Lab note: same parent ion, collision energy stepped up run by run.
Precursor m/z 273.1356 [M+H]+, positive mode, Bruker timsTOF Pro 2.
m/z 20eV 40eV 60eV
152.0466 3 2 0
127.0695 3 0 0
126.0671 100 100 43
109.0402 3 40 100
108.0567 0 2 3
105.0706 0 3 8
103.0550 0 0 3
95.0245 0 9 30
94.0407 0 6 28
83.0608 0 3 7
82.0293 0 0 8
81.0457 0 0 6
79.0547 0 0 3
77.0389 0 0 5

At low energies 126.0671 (C5H8N3O+) dominates the spectrum; 109.0402 (C5H5N2O+) does so at high energies.
Q: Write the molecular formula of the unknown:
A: C14H16N4O2
Q: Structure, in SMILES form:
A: COc1nccc(NC(=O)NC(C)c2ccccc2)n1
